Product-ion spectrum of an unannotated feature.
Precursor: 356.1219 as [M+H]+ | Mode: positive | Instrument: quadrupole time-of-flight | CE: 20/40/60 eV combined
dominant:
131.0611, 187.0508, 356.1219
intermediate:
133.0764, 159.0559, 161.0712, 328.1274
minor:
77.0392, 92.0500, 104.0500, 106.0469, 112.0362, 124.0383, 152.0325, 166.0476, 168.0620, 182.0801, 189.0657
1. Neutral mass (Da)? 355.1144
2. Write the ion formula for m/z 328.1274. C15H17F3N3O2+
3. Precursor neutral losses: CO (carbon monoxide) to 328.1274
4. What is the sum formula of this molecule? C16H16F3N3O3
5. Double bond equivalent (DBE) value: 9
6. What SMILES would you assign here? CC1OCCN(C(=O)Cn2c(=O)cnc3ccccc32)C1C(F)(F)F
